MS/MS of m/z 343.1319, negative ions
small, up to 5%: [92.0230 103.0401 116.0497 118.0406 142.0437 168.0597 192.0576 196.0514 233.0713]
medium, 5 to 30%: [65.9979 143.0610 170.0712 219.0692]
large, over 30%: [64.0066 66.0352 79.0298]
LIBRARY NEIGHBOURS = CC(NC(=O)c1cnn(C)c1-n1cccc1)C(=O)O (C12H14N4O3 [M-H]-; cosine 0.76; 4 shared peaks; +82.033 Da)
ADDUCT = [M-H]-
FORMULA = C19H16N6O
FRAGMENTS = 196.0514 C11H6N3O-; 170.0712 C10H8N3-; 79.0298 C4H3N2-; 66.0352 C4H4N-
SMILES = Cn1ncc(C(=O)Nc2cnc(-c3ccccc3)nc2)c1-n1cccc1
INSTRUMENT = Bruker timsTOF Pro 2
COLLISION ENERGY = 60 eV
CCS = 188.1
